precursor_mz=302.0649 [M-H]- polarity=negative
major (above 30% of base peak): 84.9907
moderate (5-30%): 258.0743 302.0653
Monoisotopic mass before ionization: 303.0718
What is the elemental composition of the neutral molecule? C13H12F3NO4
Label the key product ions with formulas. 258.0743 C12H11F3NO2-, 84.9907 CF3O-
What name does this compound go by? 1-({[2-(trifluoromethoxy)phenyl]methyl}carbamoyl)cyclopropane-1-carboxylic acid
Annotation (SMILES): c1ccc(CNC(=O)C2(C(=O)O)CC2)c(OC(F)(F)F)c1
MS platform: Bruker timsTOF Pro 2
CE: stepped 20/40/60 eV
Collision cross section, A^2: 167.5
